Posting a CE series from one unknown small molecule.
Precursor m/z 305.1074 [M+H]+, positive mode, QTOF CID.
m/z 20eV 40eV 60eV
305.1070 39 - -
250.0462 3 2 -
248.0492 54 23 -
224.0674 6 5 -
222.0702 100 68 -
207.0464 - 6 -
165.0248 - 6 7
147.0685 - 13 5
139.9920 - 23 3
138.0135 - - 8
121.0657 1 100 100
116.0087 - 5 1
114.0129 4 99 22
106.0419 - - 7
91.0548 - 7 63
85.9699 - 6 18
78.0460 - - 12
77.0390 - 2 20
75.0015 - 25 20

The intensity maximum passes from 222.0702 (C10H12N3OS+) at low energy to 121.0657 (C8H9O+) at high energy.
Fragments	248.0492 C11H10N3O2S+, 222.0702 C10H12N3OS+, 139.9920 C4H2N3OS+, 121.0657 C8H9O+, 114.0129 C3H4N3S+, 91.0548 C7H7+, 78.0460 C6H6+, 77.0390 C6H5+
Formula	C14H16N4O2S
Smiles	COc1cccc(Cc2nnc(NC(=O)NC3CC3)s2)c1
